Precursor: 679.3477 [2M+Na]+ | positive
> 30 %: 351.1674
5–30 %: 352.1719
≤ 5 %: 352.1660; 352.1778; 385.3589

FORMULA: C19H24N2O3
INSTRUMENT: Bruker timsTOF Pro 2
COLLISION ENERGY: 40 eV
CCS: 251.8
